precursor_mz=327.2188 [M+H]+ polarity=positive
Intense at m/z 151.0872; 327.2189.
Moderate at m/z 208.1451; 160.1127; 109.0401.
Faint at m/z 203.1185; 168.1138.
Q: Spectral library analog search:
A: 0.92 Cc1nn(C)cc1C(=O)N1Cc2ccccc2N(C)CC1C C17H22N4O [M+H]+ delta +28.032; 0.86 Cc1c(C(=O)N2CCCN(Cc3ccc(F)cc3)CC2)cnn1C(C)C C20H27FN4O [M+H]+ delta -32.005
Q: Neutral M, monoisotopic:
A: 326.2107
Q: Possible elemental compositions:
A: C19H26N4O (+2.6 ppm), C18H31ClN2O (-3.0 ppm), C18H30O5 (+6.7 ppm); 20 CHNOPSFCl formulas within 10 ppm
Q: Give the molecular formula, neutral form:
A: C19H26N4O
Q: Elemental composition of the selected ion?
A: C19H27N4O+
Q: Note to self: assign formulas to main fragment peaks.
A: 208.1451 C11H18N3O+; 160.1127 C11H14N+; 151.0872 C8H11N2O+
Q: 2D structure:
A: C1C(C)N(C(=O)c2cnn(C(C)C)c2C)Cc2ccccc2N1C
Q: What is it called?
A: (3S)-1,3-dimethyl-4-[5-methyl-1-(propan-2-yl)-1H-pyrazole-4-carbonyl]-2,3,4,5-tetrahydro-1H-1,4-benzodiazepine
Q: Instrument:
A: Bruker timsTOF Pro 2
Q: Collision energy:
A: 20 eV
Q: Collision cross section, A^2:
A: 178.3
